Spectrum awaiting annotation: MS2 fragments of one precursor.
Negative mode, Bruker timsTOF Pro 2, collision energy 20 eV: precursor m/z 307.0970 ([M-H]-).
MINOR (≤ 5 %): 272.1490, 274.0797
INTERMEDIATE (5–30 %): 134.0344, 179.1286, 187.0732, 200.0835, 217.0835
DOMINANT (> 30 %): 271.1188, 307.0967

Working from [M-H]-: M = 307.0970 + 1.0073 = 308.1043 Da.
55 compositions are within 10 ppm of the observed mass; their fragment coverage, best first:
C14H17ClN4O2 +0.9 ppm, 97%
C11H18ClFN4O3 -2.8 ppm, 86%
C9H18Cl2N8 +3.7 ppm, 86%
C6H19Cl2FN8O 0.0 ppm, 82%
C13H21ClO6 +5.2 ppm, 75%
Formula C14H17ClN4O2 matches the most product ion signal (+0.9 ppm, 8 rings plus double bonds).
Can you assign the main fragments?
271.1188 C14H15N4O2-, loss of hydrogen chloride (ClH)
200.0835 C11H10N3O-, loss of C3H6ClNO
179.1286 C9H15N4-, loss of C5HClO2
134.0344 C6H4N3O-, loss of C8H12ClNO
Substructures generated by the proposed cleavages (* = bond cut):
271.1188 *c1ccc(C(=O)N2CCN(CC)C(c3ncc[nH]3)C2)o1
179.1286 *N1CCN(CC)C(c2ncc[nH]2)C1
The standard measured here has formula C14H17ClN4O2 and structure CCN1CCN(C(=O)c2ccc(Cl)o2)CC1c1ncc[nH]1.
